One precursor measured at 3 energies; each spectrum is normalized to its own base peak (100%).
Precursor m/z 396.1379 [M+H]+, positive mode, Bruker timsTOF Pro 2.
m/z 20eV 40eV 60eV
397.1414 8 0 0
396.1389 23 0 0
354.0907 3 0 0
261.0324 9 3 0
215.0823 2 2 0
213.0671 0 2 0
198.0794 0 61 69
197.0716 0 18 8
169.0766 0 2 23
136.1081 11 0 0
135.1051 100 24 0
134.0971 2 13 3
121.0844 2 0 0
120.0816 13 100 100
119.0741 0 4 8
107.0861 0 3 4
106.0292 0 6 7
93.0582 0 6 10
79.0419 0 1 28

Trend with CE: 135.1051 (C9H13N+) dominant early, 120.0816 (C8H10N+) dominant late.
Identify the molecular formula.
C21H21N3O3S
Predicted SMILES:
c1cc(NS(=O)(=O)c2ccc(NC(=O)c3ccncc3)cc2)ccc1C(C)C
